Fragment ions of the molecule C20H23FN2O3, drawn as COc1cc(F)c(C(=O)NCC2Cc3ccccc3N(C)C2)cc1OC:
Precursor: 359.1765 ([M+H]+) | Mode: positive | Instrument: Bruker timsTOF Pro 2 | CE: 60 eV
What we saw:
77.039 23 C6H5+
79.055 6
83.030 5
84.037 17
95.030 12 C6H4F+
97.045 14 C6H6F+
110.017 4 C6H3FO+
111.024 3 C6H4FO+
112.032 35 C6H5FO+
123.024 4 C7H4FO+
125.040 4 C7H6FO+
127.056 11 C7H8FO+
130.066 3 C9H8N+
138.012 3 C7H3FO2+
139.019 32 C7H4FO2+
140.027 64 C7H5FO2+
144.081 4 C10H10N+
153.035 4 C8H6FO2+
155.051 24 C8H8FO2+
183.045 100 C9H8FO3+
Collision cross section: 187.1
